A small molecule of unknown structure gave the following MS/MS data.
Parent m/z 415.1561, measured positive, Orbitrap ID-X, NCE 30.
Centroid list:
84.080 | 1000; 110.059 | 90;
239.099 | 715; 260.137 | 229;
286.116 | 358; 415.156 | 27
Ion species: [M+H]+. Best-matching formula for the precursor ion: C19H20F5N4O+. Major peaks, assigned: 286.116 C13H15F3N3O+, 260.137 C12H17F3N3+, 239.099 C12H13F2N2O+, 84.080 C5H10N+. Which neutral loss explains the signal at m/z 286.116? C6H5F2N. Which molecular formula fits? C19H19F5N4O. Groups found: urea; benzene ring; pyridine; piperidine; trifluoromethyl; aryl fluoride. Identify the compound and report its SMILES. CN(c1ncccc1C(F)(F)F)C1CCCN(C(=O)Nc2c(F)cccc2F)C1.
